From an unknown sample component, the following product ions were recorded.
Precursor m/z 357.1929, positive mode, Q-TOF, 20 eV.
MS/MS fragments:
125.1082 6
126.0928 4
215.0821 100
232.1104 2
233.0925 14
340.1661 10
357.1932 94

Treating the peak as [M+H]+ leaves a neutral of 357.1929 - 1.0073 = 356.1856 Da.
Within 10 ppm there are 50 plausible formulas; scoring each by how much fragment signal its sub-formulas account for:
C12H24N10OS +0.3 ppm, 100%
C19H24N4O3 +2.2 ppm, 100%
C11H28N6O5S +4.0 ppm, 100%
Rather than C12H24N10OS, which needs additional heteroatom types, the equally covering C19H24N4O3 is selected (+2.2 ppm, RDBE 10).
Taking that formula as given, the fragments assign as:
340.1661 C19H22N3O3+, loss of ammonia (H3N)
215.0821 C12H11N2O2+, loss of C7H14N2O
126.0928 C7H12NO+, loss of C12H13N3O2
125.1082 C7H13N2+, loss of C12H12N2O3
These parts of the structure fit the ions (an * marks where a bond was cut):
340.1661 *C(=O)C1CCC(C)N(C(=O)c2ccn(-c3cc(C)ccc3OC)n2)C1
215.0821 *C(=O)c1ccn(-c2cc(C)ccc2OC)n1
Identification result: 1-[1-(2-methoxy-5-methylphenyl)-1H-pyrazole-3-carbonyl]-6-methylpiperidine-3-carboxamide (C19H24N4O3) with SMILES COc1ccc(C)cc1-n1ccc(C(=O)N2CC(C(N)=O)CCC2C)n1.
